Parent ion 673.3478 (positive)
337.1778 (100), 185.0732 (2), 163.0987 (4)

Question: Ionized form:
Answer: [2M+H]+
Question: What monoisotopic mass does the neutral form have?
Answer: 336.1699
Question: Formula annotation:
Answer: C18H20N6O
Question: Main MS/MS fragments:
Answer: 337.1778 C18H21N6O+, 163.0987 C8H11N4+
Question: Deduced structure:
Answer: CCc1nnc2n1CCN(C(=O)c1ccc(-n3cc(C)cn3)cc1)C2
Question: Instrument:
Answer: Bruker timsTOF Pro 2
Question: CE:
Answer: 40 eV
Question: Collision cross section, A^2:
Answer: 255.2
